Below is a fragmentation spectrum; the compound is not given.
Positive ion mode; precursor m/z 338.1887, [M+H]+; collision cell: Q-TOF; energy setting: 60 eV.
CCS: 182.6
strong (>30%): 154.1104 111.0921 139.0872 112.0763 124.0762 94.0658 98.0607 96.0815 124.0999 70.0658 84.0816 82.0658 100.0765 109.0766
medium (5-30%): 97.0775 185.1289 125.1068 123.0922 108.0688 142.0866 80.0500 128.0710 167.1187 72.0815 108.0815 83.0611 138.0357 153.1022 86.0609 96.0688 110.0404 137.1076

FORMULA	C17H24FN3O3
SMILES	O=C(CCN1CCN2CCOCC2(CO)C1)Nc1cccc(F)c1
